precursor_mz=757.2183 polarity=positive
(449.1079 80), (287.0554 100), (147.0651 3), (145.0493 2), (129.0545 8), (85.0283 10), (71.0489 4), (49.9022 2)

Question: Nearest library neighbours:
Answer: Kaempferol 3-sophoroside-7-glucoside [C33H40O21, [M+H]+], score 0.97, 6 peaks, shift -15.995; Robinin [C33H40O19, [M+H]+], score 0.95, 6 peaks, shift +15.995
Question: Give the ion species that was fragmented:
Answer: [M+H]+
Question: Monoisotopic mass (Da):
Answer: 756.2113
Question: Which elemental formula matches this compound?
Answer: C33H40O20
Question: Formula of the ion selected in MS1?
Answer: C33H41O20+
Question: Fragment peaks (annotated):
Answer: 449.1079 C21H21O11+; 287.0554 C15H11O6+; 129.0545 C6H9O3+; 85.0283 C4H5O2+; 71.0489 C4H7O+
Question: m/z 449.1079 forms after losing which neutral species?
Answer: C12H20O9
Question: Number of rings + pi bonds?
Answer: 14
Question: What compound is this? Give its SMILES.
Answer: CC1OC(OC2C(Oc3c(-c4ccc(O)cc4)oc4cc(OC5OC(CO)C(O)C(O)C5O)cc(O)c4c3=O)OC(CO)C(O)C2O)C(O)C(O)C1O
Question: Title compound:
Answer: Kaempferol 3-O-neohesperidoside 7-O-glucoside
Question: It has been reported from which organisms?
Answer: Blackstonia perfoliata, Allium ursinum, Allium neapolitanum
Question: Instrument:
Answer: Orbitrap ID-X
Question: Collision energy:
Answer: NCE 20%
